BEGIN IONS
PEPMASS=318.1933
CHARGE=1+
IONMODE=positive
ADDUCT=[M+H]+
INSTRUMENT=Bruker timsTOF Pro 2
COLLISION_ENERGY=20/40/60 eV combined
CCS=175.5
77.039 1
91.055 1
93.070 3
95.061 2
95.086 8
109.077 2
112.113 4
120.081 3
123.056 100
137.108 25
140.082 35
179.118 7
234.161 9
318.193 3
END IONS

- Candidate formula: C16H23N5O2
- Connectivity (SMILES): Cc1nc(C2(NC(=O)c3n[nH]c(C)c3C)CCCCCC2)no1
- What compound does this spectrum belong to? 4,5-dimethyl-N-[1-(5-methyl-1,2,4-oxadiazol-3-yl)cycloheptyl]-1H-pyrazole-3-carboxamide
